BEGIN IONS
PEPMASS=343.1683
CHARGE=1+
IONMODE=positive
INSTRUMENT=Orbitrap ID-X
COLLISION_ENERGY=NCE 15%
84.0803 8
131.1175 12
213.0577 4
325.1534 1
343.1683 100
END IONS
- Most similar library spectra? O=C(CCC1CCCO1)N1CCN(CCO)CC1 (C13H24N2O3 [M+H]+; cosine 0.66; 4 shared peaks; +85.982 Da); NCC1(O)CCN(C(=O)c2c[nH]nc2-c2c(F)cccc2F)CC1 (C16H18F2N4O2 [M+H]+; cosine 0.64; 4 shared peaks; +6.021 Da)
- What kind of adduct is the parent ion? [M+H]+
- Give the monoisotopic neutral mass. 342.1613
- Formulas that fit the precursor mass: C15H28ClFO5 (+0.3 ppm), C16H26N2O4S (-0.9 ppm), C14H20F2N6O2 (-1.6 ppm), C13H24F2N2O6 (+2.3 ppm); 29 CHNOPSFCl formulas within 5 ppm
- From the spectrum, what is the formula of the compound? C16H26N2O4S
- SMILES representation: COc1cc(C(C)NCC2(O)CCN(C)C2)ccc1S(C)(=O)=O
